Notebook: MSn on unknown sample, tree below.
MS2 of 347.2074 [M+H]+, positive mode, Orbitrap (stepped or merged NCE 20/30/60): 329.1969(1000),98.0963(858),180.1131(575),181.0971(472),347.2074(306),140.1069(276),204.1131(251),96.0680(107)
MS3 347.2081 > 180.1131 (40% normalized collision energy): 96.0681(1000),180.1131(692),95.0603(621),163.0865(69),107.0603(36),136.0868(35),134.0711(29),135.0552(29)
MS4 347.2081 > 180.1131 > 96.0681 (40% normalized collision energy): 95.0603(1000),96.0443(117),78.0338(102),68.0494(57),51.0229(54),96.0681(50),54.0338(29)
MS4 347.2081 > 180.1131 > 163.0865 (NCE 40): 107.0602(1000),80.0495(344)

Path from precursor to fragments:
C18H27N4O3+ -(C9H13NO2)-> C9H14N3O+ -(C4H6NO)-> C5H8N2+
C18H27N4O3+ -(C9H13NO2)-> C9H14N3O+ -(H3N)-> C9H11N2O+
Best-fit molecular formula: C18H26N4O3. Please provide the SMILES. CC(=O)NC1(C(=O)Nc2ccc(N3CCOCC3)cn2)CCCCC1.
